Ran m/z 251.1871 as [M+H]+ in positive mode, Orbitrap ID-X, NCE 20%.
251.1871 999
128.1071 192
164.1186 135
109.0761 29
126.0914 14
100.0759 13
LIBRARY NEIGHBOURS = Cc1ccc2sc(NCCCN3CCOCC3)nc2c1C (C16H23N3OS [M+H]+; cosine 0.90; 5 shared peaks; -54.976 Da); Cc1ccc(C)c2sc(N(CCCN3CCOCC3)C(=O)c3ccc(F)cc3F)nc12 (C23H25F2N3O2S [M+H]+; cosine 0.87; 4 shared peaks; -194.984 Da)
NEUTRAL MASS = 250.1794
FORMULA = C13H22N4O
FRAGMENTS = 164.1186 C9H14N3+, 128.1071 C7H14NO+
NEUTRAL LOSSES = C4H9NO (morpholine) to 164.1186
RDBE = 5
SMILES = Cc1cc(NCCCN2CCOCC2)nc(C)n1
